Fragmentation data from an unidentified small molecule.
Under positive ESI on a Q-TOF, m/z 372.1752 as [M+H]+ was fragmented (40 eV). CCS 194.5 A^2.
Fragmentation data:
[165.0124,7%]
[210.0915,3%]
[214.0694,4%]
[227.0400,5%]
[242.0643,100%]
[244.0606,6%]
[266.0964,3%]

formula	C20H25N3O2S
groups	amide, benzene ring, pyridine
smiles	CCNC(=O)CN(CC)C(=O)c1cccnc1Sc1ccc(C)c(C)c1
